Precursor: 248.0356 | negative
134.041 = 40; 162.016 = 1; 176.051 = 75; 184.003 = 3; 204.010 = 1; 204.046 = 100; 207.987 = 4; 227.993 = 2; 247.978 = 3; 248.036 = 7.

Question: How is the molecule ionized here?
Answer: [M-H]-
Question: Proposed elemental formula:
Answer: C12H8FNO4
Question: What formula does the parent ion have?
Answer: C12H7FNO4-
Question: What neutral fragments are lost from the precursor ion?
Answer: CO2 (carbon dioxide) to 204.046
Question: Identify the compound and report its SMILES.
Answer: O=C(O)c1coc(C(=O)Nc2cccc(F)c2)c1
Question: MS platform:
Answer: Orbitrap ID-X
Question: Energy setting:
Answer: NCE 15
